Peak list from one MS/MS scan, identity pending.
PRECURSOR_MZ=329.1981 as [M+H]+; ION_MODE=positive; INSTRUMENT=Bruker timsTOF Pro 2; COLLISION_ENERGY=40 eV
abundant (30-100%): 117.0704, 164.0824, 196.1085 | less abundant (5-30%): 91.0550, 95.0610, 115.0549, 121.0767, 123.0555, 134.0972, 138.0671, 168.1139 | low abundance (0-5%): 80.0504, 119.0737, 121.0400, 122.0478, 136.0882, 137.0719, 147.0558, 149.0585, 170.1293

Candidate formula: C18H24N4O2
Structure, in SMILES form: COCCn1nc(C)c(NC(=O)NC2CC2c2ccccc2)c1C
